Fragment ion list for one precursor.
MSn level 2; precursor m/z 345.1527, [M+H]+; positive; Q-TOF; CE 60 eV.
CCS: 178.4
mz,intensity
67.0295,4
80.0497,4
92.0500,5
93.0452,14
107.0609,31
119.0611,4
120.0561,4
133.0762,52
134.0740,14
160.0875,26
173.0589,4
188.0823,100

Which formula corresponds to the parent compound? C18H18F2N4O. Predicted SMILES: Cc1cc(C)n2nc(C)c(C(=O)N(C)Cc3ccc(F)c(F)c3)c2n1.
